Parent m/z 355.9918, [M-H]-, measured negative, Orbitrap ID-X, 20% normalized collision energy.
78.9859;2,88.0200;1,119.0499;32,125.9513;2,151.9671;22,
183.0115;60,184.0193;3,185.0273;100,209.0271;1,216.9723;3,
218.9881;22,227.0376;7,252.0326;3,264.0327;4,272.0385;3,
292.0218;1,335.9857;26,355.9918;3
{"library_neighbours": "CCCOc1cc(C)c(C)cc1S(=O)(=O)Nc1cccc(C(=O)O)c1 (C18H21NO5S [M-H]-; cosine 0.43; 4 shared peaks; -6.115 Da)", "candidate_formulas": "C9H7F4N5O2S2 (+3.8 ppm), C12H14Cl2FNO4S (-3.9 ppm), C16H8ClN3O3S (+4.4 ppm); 68 CHNOPSFCl formulas within 5 ppm", "formula": "C12H14Cl2FNO4S", "fragments": "335.9857 C12H12Cl2NO4S-; 272.0385 C11H11FNO4S-; 264.0327 C12H10NO4S-; 252.0326 C11H10NO4S-; 227.0376 C10H11O4S-; 185.0273 C8H9O3S-; 183.0115 C8H7O3S-; 151.9671 C4H4Cl2NO-", "groups": "amide, sulfone, alcohol, benzene ring", "smiles": "CS(=O)(=O)c1ccc(C(O)C(CF)NC(=O)C(Cl)Cl)cc1", "name": "Florfenicol"}
